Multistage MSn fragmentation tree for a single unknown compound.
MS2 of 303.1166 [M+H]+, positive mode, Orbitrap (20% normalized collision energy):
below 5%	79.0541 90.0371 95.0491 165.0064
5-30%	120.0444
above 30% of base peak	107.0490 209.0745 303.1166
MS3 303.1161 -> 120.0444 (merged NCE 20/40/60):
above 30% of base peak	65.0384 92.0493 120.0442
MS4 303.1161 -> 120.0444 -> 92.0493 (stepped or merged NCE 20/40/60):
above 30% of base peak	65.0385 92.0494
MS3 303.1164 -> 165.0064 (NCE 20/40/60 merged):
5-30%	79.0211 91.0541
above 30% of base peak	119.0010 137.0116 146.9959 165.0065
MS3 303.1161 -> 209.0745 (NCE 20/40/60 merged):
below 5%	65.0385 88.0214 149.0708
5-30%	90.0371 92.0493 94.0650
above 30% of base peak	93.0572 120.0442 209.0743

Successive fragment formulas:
C16H19N2O2S+ -(C9H13NOS)-> C7H6NO+ -(CO)-> C6H6N+
C16H19N2O2S+ -(C6H6O)-> C10H13N2OS+
formula	C16H18N2O2S
smiles	O=C(Cc1cccnc1)N1CCSC(c2ccco2)CC1
